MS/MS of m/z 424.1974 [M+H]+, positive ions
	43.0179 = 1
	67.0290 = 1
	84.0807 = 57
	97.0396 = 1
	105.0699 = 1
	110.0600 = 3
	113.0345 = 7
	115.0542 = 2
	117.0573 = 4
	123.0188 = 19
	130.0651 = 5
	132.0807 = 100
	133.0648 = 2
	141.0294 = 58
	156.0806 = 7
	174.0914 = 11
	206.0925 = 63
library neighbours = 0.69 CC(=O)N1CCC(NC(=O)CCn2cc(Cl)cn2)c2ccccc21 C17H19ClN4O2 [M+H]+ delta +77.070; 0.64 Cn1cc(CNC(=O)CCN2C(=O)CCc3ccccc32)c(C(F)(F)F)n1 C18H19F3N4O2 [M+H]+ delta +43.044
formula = C22H25N5O4
precursor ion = C22H26N5O4+
fragments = 206.0925 C10H12N3O2+; 132.0807 C9H10N+; 84.0807 C5H10N+
smiles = C1CCCN(C(=O)c2ccc(=O)[nH]n2)C1C(=O)NC1CCN(C(C)=O)c2ccccc21
instrument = Orbitrap ID-X
collision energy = 60% (normalized)
